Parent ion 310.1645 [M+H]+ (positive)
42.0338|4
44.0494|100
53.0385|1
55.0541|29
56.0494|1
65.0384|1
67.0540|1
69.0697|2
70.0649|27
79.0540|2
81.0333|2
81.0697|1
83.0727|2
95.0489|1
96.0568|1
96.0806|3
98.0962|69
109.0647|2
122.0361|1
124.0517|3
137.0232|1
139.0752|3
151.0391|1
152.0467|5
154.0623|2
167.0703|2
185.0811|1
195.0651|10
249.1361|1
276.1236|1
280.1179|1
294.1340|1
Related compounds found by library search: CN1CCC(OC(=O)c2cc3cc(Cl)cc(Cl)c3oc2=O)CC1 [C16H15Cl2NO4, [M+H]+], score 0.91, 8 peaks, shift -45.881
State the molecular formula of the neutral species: C16H23NO5
Determine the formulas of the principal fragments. 195.0651 C10H11O4+; 98.0962 C6H12N+; 70.0649 C4H8N+; 55.0541 C4H7+; 44.0494 C2H6N+
SMILES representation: COc1cc(C(=O)OC2CCN(C)CC2)cc(OC)c1OC
Instrument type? Orbitrap ID-X
Which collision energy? NCE 60
